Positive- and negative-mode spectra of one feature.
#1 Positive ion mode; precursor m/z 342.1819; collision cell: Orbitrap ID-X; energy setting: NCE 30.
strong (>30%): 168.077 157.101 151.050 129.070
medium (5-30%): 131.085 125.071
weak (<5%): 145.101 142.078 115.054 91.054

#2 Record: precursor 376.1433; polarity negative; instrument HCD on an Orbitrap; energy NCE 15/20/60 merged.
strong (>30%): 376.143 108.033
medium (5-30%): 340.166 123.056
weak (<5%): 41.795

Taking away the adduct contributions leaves 341.1746 from 342.1819 as [M+H]+; 341.1739 from 376.1433 as [M+Cl]-.
So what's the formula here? C19H23N3O3
Main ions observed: from the [M+Cl]- precursor, 340.166 C19H22N3O3-, 123.056 C6H7N2O-
What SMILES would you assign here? COc1ccc(NC(=O)NC(CC2CCOC2)c2ccccc2)cn1
